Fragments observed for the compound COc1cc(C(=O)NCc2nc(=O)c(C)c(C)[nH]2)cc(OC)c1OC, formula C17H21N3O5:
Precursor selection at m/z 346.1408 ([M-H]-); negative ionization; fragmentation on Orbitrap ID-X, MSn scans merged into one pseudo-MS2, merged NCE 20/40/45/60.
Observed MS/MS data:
Strong, 30-100%:
41.9984 [CNO-], 82.0060, 95.0138, 123.0564 [C6H7N2O-], 150.0671 [C7H8N3O-], 153.0190, 316.0934 [C15H14N3O5-], 346.1411 [C17H20N3O5-]
Medium, 5-30%:
41.0031 [C2HO-], 110.0010, 125.0244, 137.0241, 137.9958, 152.0477, 273.0877, 301.0700
